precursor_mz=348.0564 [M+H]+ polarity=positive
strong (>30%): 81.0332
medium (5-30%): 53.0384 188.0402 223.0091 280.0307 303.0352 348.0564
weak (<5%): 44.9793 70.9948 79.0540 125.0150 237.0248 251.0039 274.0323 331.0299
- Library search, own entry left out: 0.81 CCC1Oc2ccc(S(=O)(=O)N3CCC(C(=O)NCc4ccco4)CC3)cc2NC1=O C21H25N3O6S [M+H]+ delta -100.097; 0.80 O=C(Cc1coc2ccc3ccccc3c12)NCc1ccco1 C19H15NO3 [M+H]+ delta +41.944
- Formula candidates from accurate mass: C16H14ClN3O2S (-1.2 ppm), C17H6F5N3 (+2.7 ppm), C9H17Cl2FN5O2P (+3.0 ppm), C11H17ClF3N3S2 (-3.8 ppm); 53 CHNOPSFCl formulas within 5 ppm
- What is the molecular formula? C16H14ClN3O2S
- Peak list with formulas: 223.0091 C10H8ClN2S+; 81.0332 C5H5O+; 53.0384 C4H5+
- Interpret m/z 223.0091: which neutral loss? C6H7NO2
- What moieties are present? amide, aniline nitrogen, benzene ring, furan, thiazole, aryl chloride
- What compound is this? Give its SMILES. O=C(Cc1csc(Nc2cccc(Cl)c2)n1)NCc1ccco1
- MS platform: Orbitrap ID-X, MSn scans merged into one pseudo-MS2
- Energy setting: merged NCE 20/30/40/60
